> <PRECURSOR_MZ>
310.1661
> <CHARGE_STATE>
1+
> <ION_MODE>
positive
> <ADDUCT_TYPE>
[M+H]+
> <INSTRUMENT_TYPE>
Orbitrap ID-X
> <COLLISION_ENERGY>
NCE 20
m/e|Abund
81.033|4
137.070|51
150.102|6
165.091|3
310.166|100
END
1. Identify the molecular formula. C17H19N5O
2. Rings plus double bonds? 11
3. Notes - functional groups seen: amide; benzene ring; imidazole; pyrazole
4. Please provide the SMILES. Cc1nn(C)c(C)c1C(=O)N1CC(n2cnc3ccccc32)C1
